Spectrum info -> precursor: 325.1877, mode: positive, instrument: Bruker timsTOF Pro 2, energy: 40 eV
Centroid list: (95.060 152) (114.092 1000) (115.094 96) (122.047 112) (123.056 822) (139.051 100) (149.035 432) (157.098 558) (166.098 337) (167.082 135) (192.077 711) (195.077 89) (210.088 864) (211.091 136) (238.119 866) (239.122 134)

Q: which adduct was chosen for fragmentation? [M+H]+. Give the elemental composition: C15H24N4O4. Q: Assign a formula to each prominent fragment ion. 238.119 C11H16N3O3+; 210.088 C9H12N3O3+; 192.077 C9H10N3O2+; 166.098 C8H12N3O+; 157.098 C7H13N2O2+; 149.035 C7H5N2O2+; 123.056 C6H7N2O+; 114.092 C6H12NO+. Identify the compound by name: ethyl 1-methyl-4-({[2-(morpholin-4-yl)ethyl]carbamoyl}amino)-1H-pyrrole-2-carboxylate. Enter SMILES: CCOC(=O)c1cc(NC(=O)NCCN2CCOCC2)cn1C.
